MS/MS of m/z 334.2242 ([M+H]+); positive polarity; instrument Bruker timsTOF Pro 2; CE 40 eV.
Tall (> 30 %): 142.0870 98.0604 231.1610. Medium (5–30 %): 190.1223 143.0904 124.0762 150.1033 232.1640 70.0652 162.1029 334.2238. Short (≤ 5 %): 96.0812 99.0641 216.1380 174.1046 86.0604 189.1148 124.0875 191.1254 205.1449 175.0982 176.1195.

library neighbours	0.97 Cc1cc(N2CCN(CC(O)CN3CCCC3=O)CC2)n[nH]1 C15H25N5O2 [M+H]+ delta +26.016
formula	C17H27N5O2
smiles	O=C1CCCN1CC(O)CN1CCN(c2cc(C3CC3)n[nH]2)CC1
